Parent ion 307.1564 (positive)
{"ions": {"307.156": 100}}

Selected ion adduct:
[M+H]+
Molecular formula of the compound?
C15H19FN4O2
Instrument:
Orbitrap ID-X
CE:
20% (normalized)
